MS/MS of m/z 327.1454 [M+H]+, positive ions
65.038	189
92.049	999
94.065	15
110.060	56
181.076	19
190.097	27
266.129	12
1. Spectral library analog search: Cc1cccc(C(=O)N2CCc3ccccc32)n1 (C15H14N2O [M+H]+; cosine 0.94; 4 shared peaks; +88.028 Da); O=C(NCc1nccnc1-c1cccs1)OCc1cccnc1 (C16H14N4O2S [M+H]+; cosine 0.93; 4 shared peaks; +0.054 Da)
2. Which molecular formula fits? C17H18N4O3
3. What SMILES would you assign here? O=C(NCc1ccnc(N2CCCC2=O)c1)OCc1cccnc1
4. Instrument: Orbitrap ID-X
5. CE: NCE 60%
